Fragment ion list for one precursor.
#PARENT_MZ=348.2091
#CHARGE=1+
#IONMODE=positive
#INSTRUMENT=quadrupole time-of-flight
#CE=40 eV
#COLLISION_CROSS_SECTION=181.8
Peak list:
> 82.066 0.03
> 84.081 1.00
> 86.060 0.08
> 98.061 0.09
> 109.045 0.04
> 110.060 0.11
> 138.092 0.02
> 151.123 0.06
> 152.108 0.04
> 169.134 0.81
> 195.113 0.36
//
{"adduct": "[M+H]+", "formula": "C19H26FN3O2", "smiles": "CC(Cc1ccccc1F)NC(=O)N1CCCC(N2CCCC2=O)C1"}
